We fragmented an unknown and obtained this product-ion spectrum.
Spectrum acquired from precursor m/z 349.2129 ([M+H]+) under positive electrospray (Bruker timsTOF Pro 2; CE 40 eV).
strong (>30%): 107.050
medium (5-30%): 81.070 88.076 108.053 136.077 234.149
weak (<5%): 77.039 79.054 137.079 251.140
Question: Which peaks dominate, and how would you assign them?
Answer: 234.149 C14H20NO2+, 136.077 C8H10NO+, 107.050 C7H7O+, 88.076 C4H10NO+, 81.070 C6H9+
Question: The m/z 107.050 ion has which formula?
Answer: C7H7O+
Question: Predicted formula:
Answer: C19H28N2O4
Question: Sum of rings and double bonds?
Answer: 7
Question: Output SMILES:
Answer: O=C(CN(Cc1cccc(O)c1)C1CCC(O)CC1)N1CCOCC1
